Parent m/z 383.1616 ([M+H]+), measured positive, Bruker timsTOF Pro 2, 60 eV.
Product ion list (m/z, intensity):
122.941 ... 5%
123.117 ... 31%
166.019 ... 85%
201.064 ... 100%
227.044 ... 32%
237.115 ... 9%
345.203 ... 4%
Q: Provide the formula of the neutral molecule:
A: C21H22N2O5
Q: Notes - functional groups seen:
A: carboxylic acid, amide, lactam, methoxy, benzene ring
Q: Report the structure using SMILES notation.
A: c1(C(=O)O)cc(CNC(=O)C2CCN(c3ccc(C)cc3)C2=O)ccc1OC
